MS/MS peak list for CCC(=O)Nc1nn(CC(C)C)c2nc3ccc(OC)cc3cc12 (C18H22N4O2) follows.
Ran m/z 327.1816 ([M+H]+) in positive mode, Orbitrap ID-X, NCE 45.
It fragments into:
198.066 2 C11H8N3O+
200.069 3
215.093 100 C11H11N4O+
216.077 2
253.108 16 C14H13N4O+
271.119 39 C14H15N4O2+
271.155 16 C15H19N4O+
327.182 23 C18H23N4O2+
